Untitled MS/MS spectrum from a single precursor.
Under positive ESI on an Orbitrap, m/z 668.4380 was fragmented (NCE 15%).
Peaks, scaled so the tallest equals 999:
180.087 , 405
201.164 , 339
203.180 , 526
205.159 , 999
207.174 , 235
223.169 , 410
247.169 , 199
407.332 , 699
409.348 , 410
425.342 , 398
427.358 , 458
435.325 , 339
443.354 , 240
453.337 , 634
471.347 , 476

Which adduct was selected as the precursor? [M+NH4]+
Provide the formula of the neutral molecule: C36H58O10
Natural-product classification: Terpenoids / Triterpenoids / Oleanane triterpenoids
Known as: Arjunetin
Structure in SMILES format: CC1(C)CCC2(C(=O)OC3OC(CO)C(O)C(O)C3O)CCC3(C)C(=CCC4C5(C)CC(O)C(O)C(C)(C)C5CCC43C)C2C1O
